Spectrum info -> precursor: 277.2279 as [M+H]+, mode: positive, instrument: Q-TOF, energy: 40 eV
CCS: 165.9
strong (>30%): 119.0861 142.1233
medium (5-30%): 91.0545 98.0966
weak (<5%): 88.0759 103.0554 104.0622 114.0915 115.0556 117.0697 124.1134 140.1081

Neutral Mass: 276.2202
Candidate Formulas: C17H28N2O (+1.7 ppm), C14H29FN2O2 (-2.5 ppm), C15H33O2P (-4.3 ppm), C16H33ClO (-5.0 ppm), C10H25FN8 (+7.2 ppm)
Formula: C17H28N2O
Fragments: 142.1233 C8H16NO+; 119.0861 C9H11+; 117.0697 C9H9+; 104.0622 C8H8+; 98.0966 C6H12N+; 91.0545 C7H7+
Diagnostic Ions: 91.0545 = benzyl/tropylium
Smiles: CCc1ccc(CNCC2CCN(CCO)CC2)cc1
